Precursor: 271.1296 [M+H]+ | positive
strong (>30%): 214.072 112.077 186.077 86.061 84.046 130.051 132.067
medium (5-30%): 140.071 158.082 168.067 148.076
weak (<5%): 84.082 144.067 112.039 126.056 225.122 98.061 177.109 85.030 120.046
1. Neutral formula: C12H18N2O5
2. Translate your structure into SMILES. CCN1CC(C(=O)N2CCOC(C(=O)O)C2)CC1=O
3. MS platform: Bruker timsTOF Pro 2
4. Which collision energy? 40 eV
5. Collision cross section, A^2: 160.3
